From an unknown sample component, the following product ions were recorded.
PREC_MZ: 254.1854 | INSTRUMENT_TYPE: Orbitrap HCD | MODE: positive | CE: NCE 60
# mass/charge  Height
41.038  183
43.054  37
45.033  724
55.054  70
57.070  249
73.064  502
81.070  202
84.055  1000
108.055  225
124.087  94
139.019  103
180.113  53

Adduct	[M+H]+
Formula	C13H23N3O2
Smiles	O(C)CC(C)n1ccc(NC(=O)CC(C)(C)C)n1
